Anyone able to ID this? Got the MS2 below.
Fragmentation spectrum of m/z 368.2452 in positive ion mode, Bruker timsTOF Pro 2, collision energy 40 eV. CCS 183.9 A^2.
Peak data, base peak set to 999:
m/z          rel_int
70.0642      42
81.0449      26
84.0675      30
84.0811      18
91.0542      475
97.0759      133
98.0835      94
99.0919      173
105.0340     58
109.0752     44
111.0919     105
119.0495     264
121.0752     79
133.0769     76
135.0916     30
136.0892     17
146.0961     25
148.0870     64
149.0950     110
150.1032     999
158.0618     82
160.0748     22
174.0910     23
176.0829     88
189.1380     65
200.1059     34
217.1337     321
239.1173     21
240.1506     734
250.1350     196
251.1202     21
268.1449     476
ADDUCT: [M+H]+
FORMULA: C21H29N5O
SMILES: CN1CCN(Cc2ccc(C(=O)N3CCCC(c4ccn[nH]4)C3)cc2)CC1
